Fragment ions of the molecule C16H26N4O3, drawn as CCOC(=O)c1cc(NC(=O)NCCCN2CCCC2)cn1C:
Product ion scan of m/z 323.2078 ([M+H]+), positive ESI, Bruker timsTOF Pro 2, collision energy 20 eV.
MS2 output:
mz,intensity
112.112,3
129.139,29
155.118,39
169.097,16
195.077,3
252.135,31
323.208,100
Ion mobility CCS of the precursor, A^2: 186.3
